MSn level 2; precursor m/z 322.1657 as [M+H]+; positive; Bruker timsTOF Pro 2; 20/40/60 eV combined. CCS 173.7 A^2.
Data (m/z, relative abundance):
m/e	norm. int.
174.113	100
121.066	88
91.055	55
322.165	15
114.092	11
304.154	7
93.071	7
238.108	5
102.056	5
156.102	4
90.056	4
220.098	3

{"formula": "C17H23NO5", "smiles": "C1COCCC1N(CCC(=O)O)C(=O)Cc1ccccc1OC"}
